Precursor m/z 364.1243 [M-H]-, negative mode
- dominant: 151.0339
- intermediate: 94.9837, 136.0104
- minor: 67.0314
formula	C19H19N5OS
fragments	151.0339 C7H7N2S-; 136.0104 C6H4N2S-; 67.0314 C3H3N2-
smiles	Cc1nn(C)c2sc(C(=O)NCc3ccccc3Cn3cccn3)cc12
name	1,3-dimethyl-N-({2-[(1H-pyrazol-1-yl)methyl]phenyl}methyl)-1H-thieno[2,3-c]pyrazole-5-carboxamide
instrument	Bruker timsTOF Pro 2
collision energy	40 eV
ccs	193.1
